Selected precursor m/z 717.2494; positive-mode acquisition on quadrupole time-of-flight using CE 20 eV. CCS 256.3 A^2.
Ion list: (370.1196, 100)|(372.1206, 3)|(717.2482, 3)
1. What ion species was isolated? [2M+Na]+
2. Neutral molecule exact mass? 347.1304
3. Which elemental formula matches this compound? C17H21N3O3S
